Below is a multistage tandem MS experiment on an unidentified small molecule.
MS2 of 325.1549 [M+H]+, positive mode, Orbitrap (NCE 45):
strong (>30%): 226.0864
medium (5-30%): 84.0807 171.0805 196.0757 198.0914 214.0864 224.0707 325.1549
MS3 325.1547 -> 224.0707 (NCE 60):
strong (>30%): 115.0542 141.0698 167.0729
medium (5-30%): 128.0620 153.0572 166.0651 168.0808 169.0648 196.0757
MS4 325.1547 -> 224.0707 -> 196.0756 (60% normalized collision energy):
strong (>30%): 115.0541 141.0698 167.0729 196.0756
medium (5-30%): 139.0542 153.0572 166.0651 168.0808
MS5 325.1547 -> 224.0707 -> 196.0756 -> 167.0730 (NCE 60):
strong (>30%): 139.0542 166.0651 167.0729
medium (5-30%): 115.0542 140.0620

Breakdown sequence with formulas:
C19H21N2O3+ -(C5H11NO)-> C14H10NO2+ -(CO)-> C13H10NO+ -(CHO)-> C12H9N+
Formula	C19H20N2O3
Smiles	O=C(c1cncc(-c2ccc3c(c2)CCO3)c1)N1CCCC1CO
